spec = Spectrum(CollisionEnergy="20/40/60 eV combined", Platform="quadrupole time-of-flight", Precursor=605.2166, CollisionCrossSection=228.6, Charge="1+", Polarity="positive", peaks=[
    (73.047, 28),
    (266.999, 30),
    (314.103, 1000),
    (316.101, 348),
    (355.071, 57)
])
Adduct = [2M+Na]+
Formula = C15H18ClN3O
Groups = amide; benzene ring; pyrazole; aryl chloride
Smiles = CC(C)(Cc1cccc(Cl)c1)C(=O)NCc1cc[nH]n1
Name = 3-(3-chlorophenyl)-2,2-dimethyl-N-[(1H-pyrazol-3-yl)methyl]propanamide
